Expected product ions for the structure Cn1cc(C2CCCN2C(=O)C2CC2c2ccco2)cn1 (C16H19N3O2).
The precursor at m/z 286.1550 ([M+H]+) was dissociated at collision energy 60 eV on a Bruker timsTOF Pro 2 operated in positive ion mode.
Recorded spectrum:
107.0504[16],95.0606[16],93.0586[7],81.0334[3],80.0502[3],79.0544[51],77.0385[100],70.0648[16]
